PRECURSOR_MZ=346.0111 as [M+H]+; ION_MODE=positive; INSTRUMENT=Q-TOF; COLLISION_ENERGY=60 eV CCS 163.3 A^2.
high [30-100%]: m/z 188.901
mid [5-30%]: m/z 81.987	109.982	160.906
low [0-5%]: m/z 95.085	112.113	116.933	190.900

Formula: C13H16BrNO3S
Smiles: CC1CCC(NC(=O)c2sccc2Br)(C(=O)O)CC1
